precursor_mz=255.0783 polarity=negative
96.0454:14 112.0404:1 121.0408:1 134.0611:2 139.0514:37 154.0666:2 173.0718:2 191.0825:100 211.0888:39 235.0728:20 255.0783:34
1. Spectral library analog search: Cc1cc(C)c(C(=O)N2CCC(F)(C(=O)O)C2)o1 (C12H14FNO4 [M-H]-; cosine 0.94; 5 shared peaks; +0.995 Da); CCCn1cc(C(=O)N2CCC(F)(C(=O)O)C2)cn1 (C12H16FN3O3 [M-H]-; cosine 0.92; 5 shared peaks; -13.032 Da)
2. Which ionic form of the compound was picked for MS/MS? [M-H]-
3. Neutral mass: 256.0859
4. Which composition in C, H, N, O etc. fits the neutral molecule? C11H13FN2O4
5. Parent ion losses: FH (hydrogen fluoride) to 235.0728, CO2 (carbon dioxide) to 211.0888
6. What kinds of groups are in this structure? carboxylic acid, amide, pyrrolidine
7. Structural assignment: Cc1noc(C)c1C(=O)N1CCC(F)(C(=O)O)C1
8. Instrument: Bruker timsTOF Pro 2
9. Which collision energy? 20 eV
10. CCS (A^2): 158.2
